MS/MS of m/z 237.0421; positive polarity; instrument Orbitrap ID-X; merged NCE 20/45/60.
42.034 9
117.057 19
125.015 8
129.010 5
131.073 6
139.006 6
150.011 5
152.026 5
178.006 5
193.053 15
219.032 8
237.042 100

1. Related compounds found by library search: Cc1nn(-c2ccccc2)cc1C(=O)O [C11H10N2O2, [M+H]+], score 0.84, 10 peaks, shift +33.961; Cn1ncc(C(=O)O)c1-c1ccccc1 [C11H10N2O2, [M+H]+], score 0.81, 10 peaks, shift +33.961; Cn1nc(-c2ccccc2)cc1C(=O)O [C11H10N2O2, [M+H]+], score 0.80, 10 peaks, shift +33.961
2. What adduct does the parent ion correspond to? [M+H]+
3. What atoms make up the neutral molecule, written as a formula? C11H9ClN2O2
4. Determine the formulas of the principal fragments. 219.032 C11H8ClN2O+; 193.053 C10H10ClN2+; 125.015 C7H6Cl+
5. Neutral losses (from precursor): H2O (water) to 219.032; CO2 (carbon dioxide) to 193.053
6. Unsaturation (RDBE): 8
7. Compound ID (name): 1-(4-chlorophenyl)-3-methyl-1H-pyrazole-4-carboxylic acid
8. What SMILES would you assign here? Cc1nn(-c2ccc(Cl)cc2)cc1C(=O)O
